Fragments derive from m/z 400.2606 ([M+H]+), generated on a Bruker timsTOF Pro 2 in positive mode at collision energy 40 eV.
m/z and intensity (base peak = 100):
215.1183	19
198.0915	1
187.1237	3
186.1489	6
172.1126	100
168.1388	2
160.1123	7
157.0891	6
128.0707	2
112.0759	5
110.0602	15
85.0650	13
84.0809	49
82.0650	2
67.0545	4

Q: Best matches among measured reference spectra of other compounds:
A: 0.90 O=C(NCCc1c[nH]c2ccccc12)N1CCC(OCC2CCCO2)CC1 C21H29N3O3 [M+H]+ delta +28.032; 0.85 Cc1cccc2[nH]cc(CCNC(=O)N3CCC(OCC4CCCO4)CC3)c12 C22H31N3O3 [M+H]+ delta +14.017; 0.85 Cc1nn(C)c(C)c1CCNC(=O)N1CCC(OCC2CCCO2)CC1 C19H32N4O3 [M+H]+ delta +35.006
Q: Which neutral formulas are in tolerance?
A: C21H38NO4P (-1.3 ppm), C23H33N3O3 (+2.8 ppm), C18H34ClN7O (+5.0 ppm); 44 CHNOPSFCl formulas within 10 ppm
Q: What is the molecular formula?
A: C23H33N3O3
Q: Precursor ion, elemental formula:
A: C23H34N3O3+
Q: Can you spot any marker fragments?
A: 84.0809 = tetrahydropyridinium (piperidine type)
Q: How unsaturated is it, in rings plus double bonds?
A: 9
Q: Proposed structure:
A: Cc1ccc2c(CCNC(=O)N3CCC(OCC4CCCO4)CC3)cn(C)c2c1
